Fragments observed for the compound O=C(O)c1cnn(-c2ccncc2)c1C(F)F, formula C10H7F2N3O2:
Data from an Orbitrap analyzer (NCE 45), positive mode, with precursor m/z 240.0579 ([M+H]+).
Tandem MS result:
#mass/charge	I [%]
78.0334	8
79.0413	10
95.0600	7
105.0443	13
117.0569	10
119.0600	10
133.0631	13
145.0393	100
146.0710	5
148.0554	9
196.0679	7
240.0577	37
